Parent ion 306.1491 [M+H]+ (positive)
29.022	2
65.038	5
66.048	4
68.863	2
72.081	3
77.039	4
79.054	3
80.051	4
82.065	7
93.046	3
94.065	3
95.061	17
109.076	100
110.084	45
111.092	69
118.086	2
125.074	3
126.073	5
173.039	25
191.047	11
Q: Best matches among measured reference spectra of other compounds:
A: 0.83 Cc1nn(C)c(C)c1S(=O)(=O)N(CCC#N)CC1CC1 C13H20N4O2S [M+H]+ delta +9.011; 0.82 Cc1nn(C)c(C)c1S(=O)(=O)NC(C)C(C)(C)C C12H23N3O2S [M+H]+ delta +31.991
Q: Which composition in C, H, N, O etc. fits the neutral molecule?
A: C12H23N3O4S
Q: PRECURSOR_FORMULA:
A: C12H24N3O4S+
Q: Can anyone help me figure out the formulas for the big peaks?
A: 173.039 C6H9N2O2S+; 111.092 C6H11N2+; 110.084 C6H10N2+; 109.076 C6H9N2+; 95.061 C5H7N2+; 93.046 C5H5N2+; 82.065 C5H8N+; 80.051 C5H6N+
Q: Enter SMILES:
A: Cc1nn(C)c(C)c1S(=O)(=O)N(CC(O)CO)C(C)C
Q: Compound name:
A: N-(2,3-dihydroxypropyl)-1,3,5-trimethyl-N-(propan-2-yl)-1H-pyrazole-4-sulfonamide
Q: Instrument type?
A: Bruker timsTOF Pro 2
Q: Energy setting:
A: 60 eV
Q: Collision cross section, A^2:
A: 241.9
